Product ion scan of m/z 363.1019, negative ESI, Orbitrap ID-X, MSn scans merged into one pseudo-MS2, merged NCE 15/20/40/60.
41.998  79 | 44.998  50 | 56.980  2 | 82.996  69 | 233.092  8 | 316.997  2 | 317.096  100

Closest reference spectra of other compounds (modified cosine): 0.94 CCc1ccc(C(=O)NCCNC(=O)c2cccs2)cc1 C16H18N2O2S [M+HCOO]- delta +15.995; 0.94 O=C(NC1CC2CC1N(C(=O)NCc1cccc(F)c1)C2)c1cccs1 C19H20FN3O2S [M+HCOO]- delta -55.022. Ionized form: [M+HCOO]-. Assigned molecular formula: C16H18N2O3S. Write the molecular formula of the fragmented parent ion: C17H19N2O5S-. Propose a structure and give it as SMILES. COc1c(C)cccc1C(=O)NCCNC(=O)c1cccs1.
